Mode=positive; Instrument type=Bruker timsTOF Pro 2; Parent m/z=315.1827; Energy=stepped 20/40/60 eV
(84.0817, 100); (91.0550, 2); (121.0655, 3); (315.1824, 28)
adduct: [M+H]+
formula: C17H22N4O2
smiles: COc1cccc(CNC(=O)c2cnn(C3CCCNC3)c2)c1
